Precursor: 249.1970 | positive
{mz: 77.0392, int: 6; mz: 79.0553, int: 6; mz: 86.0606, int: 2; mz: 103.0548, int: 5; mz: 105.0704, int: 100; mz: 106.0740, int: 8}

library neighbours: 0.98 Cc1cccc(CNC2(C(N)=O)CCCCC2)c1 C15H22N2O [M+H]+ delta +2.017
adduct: [M+H]+
neutral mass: 248.1889
formula: C15H24N2O
precursor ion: C15H25N2O+
diagnostic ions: 77.0392 = phenyl
groups: amide; primary amine; benzene ring
smiles: CCC(Cc1ccc(C)cc1)N(C)C(=O)CCN
instrument: Bruker timsTOF Pro 2
collision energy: 40 eV
